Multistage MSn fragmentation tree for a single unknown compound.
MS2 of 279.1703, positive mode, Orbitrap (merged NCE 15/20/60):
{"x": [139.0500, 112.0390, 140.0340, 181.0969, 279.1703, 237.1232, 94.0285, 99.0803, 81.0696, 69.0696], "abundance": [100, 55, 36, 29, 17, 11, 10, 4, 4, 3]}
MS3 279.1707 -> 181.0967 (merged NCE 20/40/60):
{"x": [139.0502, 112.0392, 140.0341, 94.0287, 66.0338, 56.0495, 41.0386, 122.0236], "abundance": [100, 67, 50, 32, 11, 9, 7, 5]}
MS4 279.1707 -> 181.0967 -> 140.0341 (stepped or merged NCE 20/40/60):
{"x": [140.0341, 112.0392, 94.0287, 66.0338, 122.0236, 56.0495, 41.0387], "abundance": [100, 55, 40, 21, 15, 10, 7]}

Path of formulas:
C15H23N2O3+ -(C6H10O)-> C9H13N2O2+
{"adduct": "[M+H]+", "formula": "C15H22N2O3", "smiles": "CC(C)Oc1cccc(C(=O)NC2(C)CCOCC2)n1"}
